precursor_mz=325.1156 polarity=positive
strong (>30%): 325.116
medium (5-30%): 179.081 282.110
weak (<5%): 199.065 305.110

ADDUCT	[M+H]+
CANDIDATE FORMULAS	C16H15F3N2O2 (-0.7 ppm), C18H19ClF2O (-2.9 ppm), C8H18Cl2N10 (-3.0 ppm); 32 CHNOPSFCl formulas within 5 ppm
FORMULA	C16H15F3N2O2
PRECURSOR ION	C16H16F3N2O2+
NEUTRAL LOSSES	FH (hydrogen fluoride) to 305.110; CHNO (isocyanic acid) to 282.110
SMILES	CN1C(=O)NC(c2cccc(C(F)(F)F)c2)C2=C1CCCC2=O
INSTRUMENT	Orbitrap ID-X
COLLISION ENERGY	20% (normalized)
